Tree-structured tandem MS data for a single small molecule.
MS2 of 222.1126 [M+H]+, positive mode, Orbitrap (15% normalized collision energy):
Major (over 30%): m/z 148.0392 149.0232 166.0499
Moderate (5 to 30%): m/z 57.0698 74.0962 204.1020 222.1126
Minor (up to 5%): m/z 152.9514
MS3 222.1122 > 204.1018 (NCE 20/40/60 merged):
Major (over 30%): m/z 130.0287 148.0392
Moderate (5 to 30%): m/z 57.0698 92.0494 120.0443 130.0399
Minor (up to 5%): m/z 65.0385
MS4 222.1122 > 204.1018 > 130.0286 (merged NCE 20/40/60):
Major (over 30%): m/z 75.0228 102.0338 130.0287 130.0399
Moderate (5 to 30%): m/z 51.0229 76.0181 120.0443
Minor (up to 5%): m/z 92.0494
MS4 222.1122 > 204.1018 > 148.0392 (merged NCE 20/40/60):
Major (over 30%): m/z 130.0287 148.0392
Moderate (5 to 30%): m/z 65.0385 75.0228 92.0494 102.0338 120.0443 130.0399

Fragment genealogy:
C12H16NO3+ -(H2O)-> C12H14NO2+ -(C4H10O)-> C8H4NO+
C12H16NO3+ -(H2O)-> C12H14NO2+ -(C4H8)-> C8H6NO2+
FORMULA: C12H15NO3
SMILES: CC(C)(C)NC(=O)c1ccccc1C(=O)O
